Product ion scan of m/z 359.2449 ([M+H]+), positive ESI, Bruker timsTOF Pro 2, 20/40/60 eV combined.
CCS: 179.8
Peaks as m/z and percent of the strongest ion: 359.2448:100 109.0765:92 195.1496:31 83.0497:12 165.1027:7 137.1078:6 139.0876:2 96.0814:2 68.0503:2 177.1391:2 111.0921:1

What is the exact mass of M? 358.2369. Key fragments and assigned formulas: 195.1496 C11H19N2O+, 165.1027 C9H13N2O+, 137.1078 C8H13N2+, 109.0765 C6H9N2+, 83.0497 C5H7O+. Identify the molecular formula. C20H30N4O2. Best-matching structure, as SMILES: Cc1n[nH]c(C)c1CC(C)C(=O)N1C2CCC1CN(C(=O)C1(C)CC1)C2.
